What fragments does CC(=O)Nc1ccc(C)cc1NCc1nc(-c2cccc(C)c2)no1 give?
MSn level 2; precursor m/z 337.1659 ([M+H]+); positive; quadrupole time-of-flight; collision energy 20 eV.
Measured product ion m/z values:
135.0920	30	C8H11N2+
159.0920	14	C10H11N2+
177.1028	100	C10H13N2O+
188.0824	7	C10H10N3O+
295.1554	5	C17H19N4O+
319.1560	19	C19H19N4O+
337.1657	5	C19H21N4O2+
CCS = 178.7
